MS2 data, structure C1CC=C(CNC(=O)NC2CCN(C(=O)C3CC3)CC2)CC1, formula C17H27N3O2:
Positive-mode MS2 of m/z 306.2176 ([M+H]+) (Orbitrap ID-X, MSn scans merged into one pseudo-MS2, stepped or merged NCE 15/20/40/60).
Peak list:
41.039:8 55.054:17 56.049:11 67.054:19 69.033:61 84.081:63 95.085:25 101.107:11 110.060:6 112.112:17 127.086:55 152.107:81 169.134:100 195.113:56 212.139:19 306.218:26
